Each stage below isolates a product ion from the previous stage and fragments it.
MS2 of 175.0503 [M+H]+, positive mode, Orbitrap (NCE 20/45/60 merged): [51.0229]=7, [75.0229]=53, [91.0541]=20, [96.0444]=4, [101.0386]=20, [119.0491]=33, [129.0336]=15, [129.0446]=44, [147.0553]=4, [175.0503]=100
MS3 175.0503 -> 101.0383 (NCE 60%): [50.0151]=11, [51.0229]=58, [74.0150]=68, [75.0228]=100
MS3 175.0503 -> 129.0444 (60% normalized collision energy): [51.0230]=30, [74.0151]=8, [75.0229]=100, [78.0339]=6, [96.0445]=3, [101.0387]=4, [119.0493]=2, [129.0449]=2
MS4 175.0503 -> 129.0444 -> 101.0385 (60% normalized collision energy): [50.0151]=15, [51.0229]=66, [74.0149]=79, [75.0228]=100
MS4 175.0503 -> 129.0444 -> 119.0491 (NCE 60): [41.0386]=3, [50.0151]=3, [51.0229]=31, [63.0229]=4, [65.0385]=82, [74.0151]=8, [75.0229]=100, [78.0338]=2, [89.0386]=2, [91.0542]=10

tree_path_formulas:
C9H7N2O2+ -(CH2O2)-> C8H5N2+ -(N2)-> C8H5+
1. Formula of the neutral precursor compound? C9H6N2O2
2. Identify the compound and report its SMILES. O=C(O)c1cc2ccccc2nn1
3. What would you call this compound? cinnoline-3-carboxylic acid
